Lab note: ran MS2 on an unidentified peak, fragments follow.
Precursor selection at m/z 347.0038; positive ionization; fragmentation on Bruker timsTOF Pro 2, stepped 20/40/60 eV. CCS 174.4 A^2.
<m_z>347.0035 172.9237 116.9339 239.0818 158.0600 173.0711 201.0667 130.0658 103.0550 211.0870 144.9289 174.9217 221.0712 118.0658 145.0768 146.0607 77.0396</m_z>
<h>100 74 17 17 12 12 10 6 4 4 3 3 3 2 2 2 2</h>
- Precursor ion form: [M+H]+
- Determine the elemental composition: C15H11BrN2O3
- Annotated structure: o1c(Br)ccc1C(=O)Nc1cc(-c2ncco2)ccc1C
- Identity: 5-bromo-N-[2-methyl-5-(1,3-oxazol-2-yl)phenyl]furan-2-carboxamide
